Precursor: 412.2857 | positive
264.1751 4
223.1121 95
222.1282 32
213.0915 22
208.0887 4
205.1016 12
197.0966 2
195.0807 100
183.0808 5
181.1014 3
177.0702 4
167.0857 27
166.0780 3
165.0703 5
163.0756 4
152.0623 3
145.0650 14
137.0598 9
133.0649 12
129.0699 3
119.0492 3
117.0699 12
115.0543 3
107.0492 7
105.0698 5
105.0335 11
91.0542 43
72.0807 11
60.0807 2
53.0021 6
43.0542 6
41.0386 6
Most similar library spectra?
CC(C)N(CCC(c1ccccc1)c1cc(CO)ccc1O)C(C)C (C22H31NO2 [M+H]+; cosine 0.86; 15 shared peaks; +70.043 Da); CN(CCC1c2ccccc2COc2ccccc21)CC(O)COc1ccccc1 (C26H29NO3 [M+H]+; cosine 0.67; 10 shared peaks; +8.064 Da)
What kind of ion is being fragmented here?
[M+H]+
Formula:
C26H37NO3
Major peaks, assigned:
223.1121 C16H15O+, 213.0915 C14H13O2+, 195.0807 C14H11O+, 167.0857 C13H11+, 145.0650 C10H9O+, 133.0649 C9H9O+, 117.0699 C9H9+, 91.0542 C7H7+
Compound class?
Benzene and substituted derivatives / Diphenylmethanes
SMILES:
CC(C)C(=O)Oc1ccc(CO)cc1C(CCN(C(C)C)C(C)C)c1ccccc1
Structure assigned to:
Fesoterodine
MS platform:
Orbitrap ID-X
CE:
NCE 60
